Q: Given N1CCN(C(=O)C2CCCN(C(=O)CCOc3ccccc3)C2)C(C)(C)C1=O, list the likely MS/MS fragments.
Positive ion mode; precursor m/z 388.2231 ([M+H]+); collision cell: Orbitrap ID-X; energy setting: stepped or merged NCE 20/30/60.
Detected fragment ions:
S >30%: 84.0805 [C5H10N+], 112.0755 [C6H10NO+], 166.0863 [C9H12NO2+], 260.1280 [C15H18NO3+] | M 5-30%: 55.0177 [C3H3O+], 69.0696 [C5H9+], 107.0488 [C7H7O+], 138.0912 [C8H12NO+], 232.1333 [C14H18NO2+], 388.2226 [C21H30N3O4+] | W <5%: 56.0493 [C3H6N+], 95.0488 [C6H7O+], 124.0754 [C7H10NO+], 130.0862 [C6H12NO2+], 149.0596 [C9H9O2+], 240.1707 [C12H22N3O2+]
